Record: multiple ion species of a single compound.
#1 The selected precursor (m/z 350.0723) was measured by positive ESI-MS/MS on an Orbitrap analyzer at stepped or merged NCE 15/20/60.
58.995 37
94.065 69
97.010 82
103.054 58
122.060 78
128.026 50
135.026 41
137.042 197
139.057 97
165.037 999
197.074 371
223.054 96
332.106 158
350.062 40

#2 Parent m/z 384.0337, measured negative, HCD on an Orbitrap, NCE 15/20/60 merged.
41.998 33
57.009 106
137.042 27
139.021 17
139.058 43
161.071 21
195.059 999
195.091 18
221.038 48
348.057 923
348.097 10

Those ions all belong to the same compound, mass 349.0650 from 350.0723 as [M+H]+, 349.0643 from 384.0337 as [M+Cl]-.
1. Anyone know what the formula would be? C16H16ClN3O2S
2. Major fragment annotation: from the [M+H]+ precursor, 223.054 C10H11N2O2S+; 197.074 C9H13N2OS+; 165.037 C9H9OS+; 139.057 C8H11S+; 137.042 C8H9S+
3. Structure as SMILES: O=C(NNC(=O)c1csc2c1CCCC2)Nc1cccc(Cl)c1
4. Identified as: N-(3-chlorophenyl)-2-(4,5,6,7-tetrahydro-1-benzothien-3-ylcarbonyl)hydrazinecarboxamide
